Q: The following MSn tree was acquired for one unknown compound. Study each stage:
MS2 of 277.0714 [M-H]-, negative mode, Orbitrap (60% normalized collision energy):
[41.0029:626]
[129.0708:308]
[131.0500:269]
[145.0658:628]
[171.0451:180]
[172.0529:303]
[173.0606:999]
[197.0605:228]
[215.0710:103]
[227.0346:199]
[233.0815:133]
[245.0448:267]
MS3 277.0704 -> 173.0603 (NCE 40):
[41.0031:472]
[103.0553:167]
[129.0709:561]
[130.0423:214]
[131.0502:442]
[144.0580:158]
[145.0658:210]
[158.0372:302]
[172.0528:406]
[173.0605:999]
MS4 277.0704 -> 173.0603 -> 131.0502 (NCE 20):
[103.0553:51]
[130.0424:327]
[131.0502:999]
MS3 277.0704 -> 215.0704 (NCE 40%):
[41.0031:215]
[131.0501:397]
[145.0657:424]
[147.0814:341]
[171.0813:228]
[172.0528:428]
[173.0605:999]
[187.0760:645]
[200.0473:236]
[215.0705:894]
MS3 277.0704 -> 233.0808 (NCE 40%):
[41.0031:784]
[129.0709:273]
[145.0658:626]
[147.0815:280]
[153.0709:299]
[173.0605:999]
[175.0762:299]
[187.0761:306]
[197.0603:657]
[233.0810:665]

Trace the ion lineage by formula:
C14H13O6- -(C3H4O4)-> C11H9O2- -(C2H2O)-> C9H7O-
C14H13O6- -(CH2O3)-> C13H11O3-
C14H13O6- -(CO2)-> C13H13O4-
Formula: C14H14O6
Class: Benzene and substituted derivatives / Benzoic acids and derivatives
Np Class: Shikimates and Phenylpropanoids > Coumarins > Isocoumarins
Smiles: C1=C2c3cc(O)cc(O)c3C(=O)OC2(C)CC(O)C1O
Reported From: Alternaria alternata
